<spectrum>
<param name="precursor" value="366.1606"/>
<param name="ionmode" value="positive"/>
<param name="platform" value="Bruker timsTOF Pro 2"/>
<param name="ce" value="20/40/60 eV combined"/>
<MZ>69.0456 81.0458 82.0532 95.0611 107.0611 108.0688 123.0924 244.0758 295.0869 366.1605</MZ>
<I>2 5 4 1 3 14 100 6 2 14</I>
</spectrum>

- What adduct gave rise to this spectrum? [M+H]+
- MolecularFormula: C16H23N5O3S
- SMILES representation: CC(C)C(NS(=O)(=O)c1c[nH]c(C(=O)N2CCCC2)c1)c1ncc[nH]1
